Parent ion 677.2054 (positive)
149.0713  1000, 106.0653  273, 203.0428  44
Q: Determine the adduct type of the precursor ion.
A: [2M+H]+
Q: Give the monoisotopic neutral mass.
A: 338.0991
Q: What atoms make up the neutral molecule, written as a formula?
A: C15H13F3N4O2
Q: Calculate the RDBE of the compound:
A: 10
Q: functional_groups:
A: amide; urea; benzene ring; pyridine; trifluoromethyl
Q: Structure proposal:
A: NC(=O)Nc1ccc(CNC(=O)c2ccc(C(F)(F)F)cn2)cc1
Q: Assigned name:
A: N-{[4-(carbamoylamino)phenyl]methyl}-5-(trifluoromethyl)pyridine-2-carboxamide
Q: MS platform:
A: Bruker timsTOF Pro 2
Q: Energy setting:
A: 40 eV
Q: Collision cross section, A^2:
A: 253.6
